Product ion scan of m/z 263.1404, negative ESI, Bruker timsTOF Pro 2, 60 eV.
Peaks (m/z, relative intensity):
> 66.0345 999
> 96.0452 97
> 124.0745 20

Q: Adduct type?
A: [M-H]-
Q: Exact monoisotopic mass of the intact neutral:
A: 264.1474
Q: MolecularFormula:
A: C14H20N2O3
Q: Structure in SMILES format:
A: O=C(CCn1cccc1)NC1CCC(C(=O)O)CC1
